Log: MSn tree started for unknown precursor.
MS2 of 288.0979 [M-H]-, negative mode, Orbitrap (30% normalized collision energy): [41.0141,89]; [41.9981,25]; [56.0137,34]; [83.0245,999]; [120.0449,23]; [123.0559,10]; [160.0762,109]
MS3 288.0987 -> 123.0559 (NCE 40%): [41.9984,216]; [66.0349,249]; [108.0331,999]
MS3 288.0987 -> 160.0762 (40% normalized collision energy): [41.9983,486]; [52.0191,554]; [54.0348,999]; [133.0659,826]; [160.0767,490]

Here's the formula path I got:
C14H14N3O4- -(C8H7NO3)-> C6H7N2O-
C14H14N3O4- -(C4H4N2O3)-> C10H10NO-
formula: C14H15N3O4
smiles: CCC(NC(=O)c1cccc(C(=O)O)c1)c1noc(C)n1
